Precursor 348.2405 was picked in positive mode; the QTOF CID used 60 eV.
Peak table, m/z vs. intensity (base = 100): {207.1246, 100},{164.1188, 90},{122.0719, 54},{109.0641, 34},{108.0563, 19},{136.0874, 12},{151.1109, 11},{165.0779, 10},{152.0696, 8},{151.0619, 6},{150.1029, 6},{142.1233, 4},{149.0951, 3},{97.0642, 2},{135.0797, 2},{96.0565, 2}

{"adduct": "[M+H]+", "formula": "C18H29N5O2", "smiles": "O=C(NCCc1nnc2n1CCCCC2)N1CCC2(CCCOC2)C1"}
